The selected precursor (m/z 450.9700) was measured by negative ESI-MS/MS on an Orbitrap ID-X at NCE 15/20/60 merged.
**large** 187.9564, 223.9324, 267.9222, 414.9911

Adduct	[M+Cl]-
Precursor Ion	C16H14Cl3N2O5S-
Fragments	414.9911 C16H13Cl2N2O5S-
Neutral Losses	ClH (hydrogen chloride) to 414.9911
Formula	C16H14Cl2N2O5S
Class	Benzoic acids and derivatives
Smiles	NS(=O)(=O)c1cc(C(=O)OCCNC(=O)c2ccccc2)c(Cl)cc1Cl
